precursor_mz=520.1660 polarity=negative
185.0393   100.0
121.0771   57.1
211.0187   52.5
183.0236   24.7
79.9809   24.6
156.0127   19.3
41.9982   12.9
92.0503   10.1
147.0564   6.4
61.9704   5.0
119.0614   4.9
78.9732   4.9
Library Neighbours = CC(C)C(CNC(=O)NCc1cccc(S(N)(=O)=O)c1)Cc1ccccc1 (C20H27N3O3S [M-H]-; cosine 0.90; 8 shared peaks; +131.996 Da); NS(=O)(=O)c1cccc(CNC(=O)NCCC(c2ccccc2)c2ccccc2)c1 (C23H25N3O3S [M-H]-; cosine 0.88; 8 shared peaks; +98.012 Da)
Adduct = [M+HCOO]-
Candidate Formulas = C25H25N5O3S (0.0 ppm), C33H21N3O (-1.4 ppm), C20H31ClF4NO3P (+2.5 ppm), C27H26ClN3O3 (+3.2 ppm), C17H24ClF2N9O3 (+4.1 ppm); 131 CHNOPSFCl formulas within 5 ppm
Formula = C25H25N5O3S
Diagnostic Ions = 41.9982 = cyanate
Smiles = c1ccc(S(N)(=O)=O)cc1CNC(=O)NCc1cn(Cc2ccccc2)nc1-c1ccccc1
Instrument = Orbitrap ID-X
Collision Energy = NCE 60
